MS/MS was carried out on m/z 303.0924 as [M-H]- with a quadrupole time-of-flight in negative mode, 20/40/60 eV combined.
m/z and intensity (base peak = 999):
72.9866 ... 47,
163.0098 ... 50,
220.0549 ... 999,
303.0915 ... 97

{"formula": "C14H16N4O2S", "fragments": "220.0549 C10H10N3OS-, 163.0098 C6H3N4S-", "smiles": "c1(OC)cccc(Cc2nnc(NC(=O)NCC=C)s2)c1", "name": "1-{5-[(3-methoxyphenyl)methyl]-1,3,4-thiadiazol-2-yl}-3-(prop-2-en-1-yl)urea"}
